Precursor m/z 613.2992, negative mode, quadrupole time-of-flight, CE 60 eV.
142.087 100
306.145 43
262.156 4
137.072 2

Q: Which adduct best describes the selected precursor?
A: [2M-H]-
Q: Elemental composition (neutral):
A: C15H21N3O4
Q: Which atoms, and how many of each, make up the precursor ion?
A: C30H41N6O8-
Q: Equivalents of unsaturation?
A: 7
Q: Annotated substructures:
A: carboxylic acid, amide
Q: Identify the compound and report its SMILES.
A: C1(c2noc(CCC(=O)NC3(C(=O)O)CCCCC3)n2)CC1
Q: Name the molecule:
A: 1-[3-(3-cyclopropyl-1,2,4-oxadiazol-5-yl)propanamido]cyclohexane-1-carboxylic acid
